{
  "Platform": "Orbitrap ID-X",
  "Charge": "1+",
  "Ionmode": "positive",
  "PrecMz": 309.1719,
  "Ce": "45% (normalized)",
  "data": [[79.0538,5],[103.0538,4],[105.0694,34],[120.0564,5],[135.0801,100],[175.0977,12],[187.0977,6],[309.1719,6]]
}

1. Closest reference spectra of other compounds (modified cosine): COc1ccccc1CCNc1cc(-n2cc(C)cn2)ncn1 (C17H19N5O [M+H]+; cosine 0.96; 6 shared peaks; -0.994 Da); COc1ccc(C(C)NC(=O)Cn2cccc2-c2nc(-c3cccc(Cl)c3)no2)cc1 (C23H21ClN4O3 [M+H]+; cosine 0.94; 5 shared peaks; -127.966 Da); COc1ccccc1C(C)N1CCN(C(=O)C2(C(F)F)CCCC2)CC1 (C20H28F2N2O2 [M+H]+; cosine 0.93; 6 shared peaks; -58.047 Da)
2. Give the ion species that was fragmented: [M+H]+
3. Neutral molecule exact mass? 308.1637
4. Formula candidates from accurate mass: C15H29FOS2 (+0.8 ppm), C18H20N4O (+3.0 ppm), C17H25ClN2O (-3.0 ppm), C12H22F2N4O3 (-4.5 ppm); 13 CHNOPSFCl formulas within 5 ppm
5. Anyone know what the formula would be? C18H20N4O
6. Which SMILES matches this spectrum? COc1cccc(CCNc2nccn3nc(C4CC4)cc23)c1
